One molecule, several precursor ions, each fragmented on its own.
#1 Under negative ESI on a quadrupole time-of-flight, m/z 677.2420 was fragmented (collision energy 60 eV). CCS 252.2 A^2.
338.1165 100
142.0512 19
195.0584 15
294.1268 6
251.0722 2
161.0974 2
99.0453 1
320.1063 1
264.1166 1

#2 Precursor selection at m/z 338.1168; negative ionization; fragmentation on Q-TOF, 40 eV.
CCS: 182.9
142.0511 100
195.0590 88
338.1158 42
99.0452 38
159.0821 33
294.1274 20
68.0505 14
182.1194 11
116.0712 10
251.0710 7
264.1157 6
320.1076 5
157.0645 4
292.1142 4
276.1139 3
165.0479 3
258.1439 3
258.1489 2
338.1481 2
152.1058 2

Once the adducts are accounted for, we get 339.1246 from 677.2420 as [2M-H]-, 339.1241 from 338.1168 as [M-H]-.
Question: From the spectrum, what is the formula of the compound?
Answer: C17H22ClNO4
Question: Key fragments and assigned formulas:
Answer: from the [2M-H]- precursor, 338.1165 C17H21ClNO4-, 294.1268 C16H21ClNO2-, 195.0584 C11H12ClO-, 142.0512 C6H8NO3-
Question: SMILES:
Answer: CCCC(NC(=O)C1(c2cccc(Cl)c2)CCOCC1)C(=O)O
